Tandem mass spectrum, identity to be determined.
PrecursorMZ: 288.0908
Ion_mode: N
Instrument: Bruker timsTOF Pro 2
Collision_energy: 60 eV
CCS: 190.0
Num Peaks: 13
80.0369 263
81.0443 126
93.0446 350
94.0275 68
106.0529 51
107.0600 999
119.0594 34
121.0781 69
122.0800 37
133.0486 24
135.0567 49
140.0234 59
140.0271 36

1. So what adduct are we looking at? [M-H]-
2. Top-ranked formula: C15H16ClN3O
3. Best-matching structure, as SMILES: Cc1cc(NC(=O)C2CCc3nccn3C2)ccc1Cl
